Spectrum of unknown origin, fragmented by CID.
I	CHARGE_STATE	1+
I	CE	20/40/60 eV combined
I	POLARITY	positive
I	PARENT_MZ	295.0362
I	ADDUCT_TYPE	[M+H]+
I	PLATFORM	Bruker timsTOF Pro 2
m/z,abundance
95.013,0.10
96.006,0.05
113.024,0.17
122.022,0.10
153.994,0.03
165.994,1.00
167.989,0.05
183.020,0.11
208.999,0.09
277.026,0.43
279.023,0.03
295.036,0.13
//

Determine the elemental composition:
C10H9F3N2O3S
Proposed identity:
1-({[4-(trifluoromethyl)-1,3-thiazol-2-yl]methyl}carbamoyl)cyclopropane-1-carboxylic acid
Annotation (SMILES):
O=C(O)C1(C(=O)NCc2nc(C(F)(F)F)cs2)CC1
